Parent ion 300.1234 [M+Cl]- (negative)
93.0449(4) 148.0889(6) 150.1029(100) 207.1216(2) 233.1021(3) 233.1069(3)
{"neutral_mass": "265.1539", "formula": "C12H19N5O2", "fragments": "150.1029 C8H12N3-, 148.0889 C8H10N3-, 93.0449 C5H5N2-", "smiles": "C1CN(C(=O)CNC(=O)NC)CCC1c1cnc[nH]1", "name": "1-{2-[4-(1H-imidazol-4-yl)piperidin-1-yl]-2-oxoethyl}-3-methylurea", "instrument": "Bruker timsTOF Pro 2", "collision_energy": "40 eV", "ccs": "165.0"}
